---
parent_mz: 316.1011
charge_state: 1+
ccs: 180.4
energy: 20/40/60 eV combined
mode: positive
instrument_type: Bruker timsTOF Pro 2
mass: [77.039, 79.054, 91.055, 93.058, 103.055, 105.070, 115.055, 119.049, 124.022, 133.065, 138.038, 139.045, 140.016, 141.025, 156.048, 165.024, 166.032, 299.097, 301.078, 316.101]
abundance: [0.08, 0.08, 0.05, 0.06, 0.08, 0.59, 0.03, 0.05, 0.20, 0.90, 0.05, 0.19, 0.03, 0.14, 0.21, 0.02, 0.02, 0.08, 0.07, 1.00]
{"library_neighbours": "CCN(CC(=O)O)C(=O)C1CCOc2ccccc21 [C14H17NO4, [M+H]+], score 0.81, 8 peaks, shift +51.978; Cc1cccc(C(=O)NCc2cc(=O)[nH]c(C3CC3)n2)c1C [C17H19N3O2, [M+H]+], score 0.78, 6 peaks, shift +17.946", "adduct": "[M+H]+", "formula": "C17H17NO3S", "smiles": "CS(=O)c1ccc(NC(=O)C2CCOc3ccccc32)cc1"}
